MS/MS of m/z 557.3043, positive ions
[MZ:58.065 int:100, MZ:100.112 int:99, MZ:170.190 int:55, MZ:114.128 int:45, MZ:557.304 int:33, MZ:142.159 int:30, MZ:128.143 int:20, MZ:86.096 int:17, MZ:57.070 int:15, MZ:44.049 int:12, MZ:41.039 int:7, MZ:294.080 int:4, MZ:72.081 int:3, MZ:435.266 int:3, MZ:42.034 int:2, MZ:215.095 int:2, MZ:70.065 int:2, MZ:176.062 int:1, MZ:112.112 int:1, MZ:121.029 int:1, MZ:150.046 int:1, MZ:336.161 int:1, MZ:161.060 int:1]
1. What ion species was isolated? [M+H]+
2. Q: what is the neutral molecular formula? C31H44N2O5S
3. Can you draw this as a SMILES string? CCCCc1oc2ccc(NS(C)(=O)=O)cc2c1C(=O)c1ccc(OCCCN(CCCC)CCCC)cc1
4. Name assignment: Dronedarone
5. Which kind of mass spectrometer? Orbitrap ID-X, MSn scans merged into one pseudo-MS2
6. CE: stepped or merged NCE 20/40/45/60
